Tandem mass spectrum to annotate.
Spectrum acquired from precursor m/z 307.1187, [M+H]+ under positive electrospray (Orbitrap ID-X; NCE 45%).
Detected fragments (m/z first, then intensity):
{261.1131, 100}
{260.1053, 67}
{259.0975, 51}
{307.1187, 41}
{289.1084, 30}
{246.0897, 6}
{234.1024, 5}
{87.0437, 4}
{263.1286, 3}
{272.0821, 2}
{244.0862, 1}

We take [M+H]+, so the intact neutral weighs 307.1187 - 1.0073 = 306.1114 Da.
Of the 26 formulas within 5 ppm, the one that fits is C17H14N4O2 (-0.8 ppm, RDBE 13).
My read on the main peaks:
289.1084 C17H13N4O+, loss of water (H2O)
263.1286 C16H15N4+, loss of carbon dioxide (CO2)
261.1131 C16H13N4+, loss of formic acid (or H2O + CO) (CH2O2)
260.1053 C16H12N4+, loss of CH3O2
259.0975 C16H11N4+, loss of CH4O2
Solution: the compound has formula C17H14N4O2 and SMILES Cc1ccc(C(=O)O)cc1Nc1nccc(-c2cccnc2)n1.
